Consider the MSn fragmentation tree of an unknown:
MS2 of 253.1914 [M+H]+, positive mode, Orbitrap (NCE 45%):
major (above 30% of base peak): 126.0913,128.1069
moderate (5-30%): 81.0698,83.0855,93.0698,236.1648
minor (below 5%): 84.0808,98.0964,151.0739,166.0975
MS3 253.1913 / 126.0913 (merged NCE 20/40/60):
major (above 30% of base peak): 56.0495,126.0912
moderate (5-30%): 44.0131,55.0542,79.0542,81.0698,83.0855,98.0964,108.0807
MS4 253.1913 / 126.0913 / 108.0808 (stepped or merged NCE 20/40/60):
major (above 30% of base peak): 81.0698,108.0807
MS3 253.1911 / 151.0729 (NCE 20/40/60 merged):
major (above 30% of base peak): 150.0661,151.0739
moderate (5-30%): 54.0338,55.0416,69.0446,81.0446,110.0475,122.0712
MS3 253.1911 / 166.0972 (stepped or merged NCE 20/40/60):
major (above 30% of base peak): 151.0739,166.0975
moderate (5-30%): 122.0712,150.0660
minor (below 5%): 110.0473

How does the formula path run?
C14H25N2O2+, minus C7H13NO gives C7H12NO+, minus H2O gives C7H10N+
- What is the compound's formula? C14H24N2O2
- Identify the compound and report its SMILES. NC1CCCC(C(=O)N2C3CCC2CC(O)C3)C1
